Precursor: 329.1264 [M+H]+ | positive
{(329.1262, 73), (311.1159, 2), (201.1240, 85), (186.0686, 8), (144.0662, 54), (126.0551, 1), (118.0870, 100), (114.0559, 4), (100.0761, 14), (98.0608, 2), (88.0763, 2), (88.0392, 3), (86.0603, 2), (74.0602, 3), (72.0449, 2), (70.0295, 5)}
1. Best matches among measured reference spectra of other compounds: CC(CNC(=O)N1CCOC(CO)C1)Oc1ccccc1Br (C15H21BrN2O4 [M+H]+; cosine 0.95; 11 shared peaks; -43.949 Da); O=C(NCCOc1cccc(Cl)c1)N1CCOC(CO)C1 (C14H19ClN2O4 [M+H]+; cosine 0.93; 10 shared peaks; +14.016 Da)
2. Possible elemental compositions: C15H21ClN2O4 (+0.4 ppm), C12H23F2N2O2PS (+1.6 ppm), C16H16F4N2O (-2.3 ppm), C9H22ClN6O3P (+3.6 ppm), C12H25ClN2O4S (-9.9 ppm); 59 CHNOPSFCl formulas within 10 ppm
3. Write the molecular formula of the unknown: C15H21ClN2O4
4. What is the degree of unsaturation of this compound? 6
5. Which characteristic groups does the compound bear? alcohol; urea; benzene ring; morpholine; aryl chloride
6. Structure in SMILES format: CC(CNC(=O)N1CCOC(CO)C1)Oc1cccc(Cl)c1
7. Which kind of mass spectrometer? Bruker timsTOF Pro 2
8. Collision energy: stepped 20/40/60 eV
9. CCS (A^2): 177.0
